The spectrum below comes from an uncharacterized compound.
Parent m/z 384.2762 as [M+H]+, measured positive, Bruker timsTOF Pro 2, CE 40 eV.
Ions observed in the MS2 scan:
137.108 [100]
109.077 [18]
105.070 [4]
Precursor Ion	C22H34N5O+
Fragments	137.108 C8H13N2+; 109.077 C6H9N2+; 105.070 C8H9+
Formula	C22H33N5O
Rdbe	9
Smiles	CCn1nc(C)c(CNCc2cccc(CN3CCCC(C(N)=O)C3)c2)c1C
Name	1-{[3-({[(1-ethyl-3,5-dimethyl-1H-pyrazol-4-yl)methyl]amino}methyl)phenyl]methyl}piperidine-3-carboxamide
